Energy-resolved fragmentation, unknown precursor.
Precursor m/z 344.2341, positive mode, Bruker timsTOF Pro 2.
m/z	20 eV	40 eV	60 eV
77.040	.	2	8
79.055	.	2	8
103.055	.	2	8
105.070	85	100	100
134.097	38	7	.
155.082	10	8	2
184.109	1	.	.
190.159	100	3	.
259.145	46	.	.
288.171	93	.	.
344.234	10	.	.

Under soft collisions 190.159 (C13H20N+) leads; under hard collisions 105.070 (C8H9+) leads.
Adduct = [M+H]+
Fragments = 288.171 C16H22N3O2+, 190.159 C13H20N+, 155.082 C7H11N2O2+, 134.097 C9H12N+, 105.070 C8H9+
Formula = C20H29N3O2
Smiles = Cc1ccc(CN(Cc2nnc(C3CCCOC3)o2)C(C)(C)C)cc1
